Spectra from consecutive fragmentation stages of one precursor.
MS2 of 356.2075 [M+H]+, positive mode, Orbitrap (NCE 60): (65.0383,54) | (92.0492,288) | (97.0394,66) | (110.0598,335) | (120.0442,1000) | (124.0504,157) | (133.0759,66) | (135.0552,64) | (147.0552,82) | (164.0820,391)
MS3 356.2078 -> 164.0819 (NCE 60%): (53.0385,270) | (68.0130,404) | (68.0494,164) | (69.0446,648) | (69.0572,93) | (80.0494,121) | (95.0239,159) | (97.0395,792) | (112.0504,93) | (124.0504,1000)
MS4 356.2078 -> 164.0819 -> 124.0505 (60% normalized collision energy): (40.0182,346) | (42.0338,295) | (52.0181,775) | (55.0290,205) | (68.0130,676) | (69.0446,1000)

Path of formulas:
C19H26N5O2+ -(C11H16N2O)-> C8H10N3O+ -(C3H4)-> C5H6N3O+
FORMULA	C19H25N5O2
SMILES	CCCOc1nccnc1N1CCC(N(C)C(=O)c2ccc(C)nc2)C1
NAME	N,6-DIMETHYL-N-[1-(3-PROPOXYPYRAZIN-2-YL)PYRROLIDIN-3-YL]PYRIDINE-3-CARBOXAMIDE
